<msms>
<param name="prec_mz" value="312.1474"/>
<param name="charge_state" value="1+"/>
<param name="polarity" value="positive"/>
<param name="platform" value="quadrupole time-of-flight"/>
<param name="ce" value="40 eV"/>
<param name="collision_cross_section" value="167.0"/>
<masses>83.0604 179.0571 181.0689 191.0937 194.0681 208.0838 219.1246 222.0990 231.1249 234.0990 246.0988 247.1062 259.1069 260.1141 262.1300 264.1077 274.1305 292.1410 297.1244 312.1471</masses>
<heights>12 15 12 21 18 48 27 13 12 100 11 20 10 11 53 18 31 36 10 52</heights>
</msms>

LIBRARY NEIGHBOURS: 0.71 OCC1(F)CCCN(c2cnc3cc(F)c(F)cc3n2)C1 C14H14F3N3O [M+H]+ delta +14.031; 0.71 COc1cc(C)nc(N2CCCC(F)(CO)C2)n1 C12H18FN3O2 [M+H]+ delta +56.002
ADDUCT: [M+H]+
CANDIDATE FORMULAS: C13H18FN5O3 (+2.4 ppm), C13H21N5O2S (-4.7 ppm), C14H27Cl2NO2 (-5.7 ppm), C16H17N5O2 (+6.1 ppm); 27 CHNOPSFCl formulas within 10 ppm
FORMULA: C13H18FN5O3
FRAGMENTS: 292.1410 C13H18N5O3+; 264.1077 C11H14N5O3+; 262.1300 C12H16N5O2+; 234.0990 C10H12N5O2+; 222.0990 C9H12N5O2+
NEUTRAL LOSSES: FH (hydrogen fluoride) to 292.1410
SMILES: Cn1c(N2CCCC(F)(CO)C2)nc2c1c(=O)[nH]c(=O)n2C
